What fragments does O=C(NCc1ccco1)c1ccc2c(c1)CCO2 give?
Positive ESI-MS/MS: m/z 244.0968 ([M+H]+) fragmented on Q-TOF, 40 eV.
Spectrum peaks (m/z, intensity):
69.9921 576
70.0284 53
77.0390 23 C6H5+
81.0337 479 C5H5O+
91.0537 241 C7H7+
104.0496 173 C7H6N+
119.0492 166 C8H7O+
147.0444 999 C9H7O2+
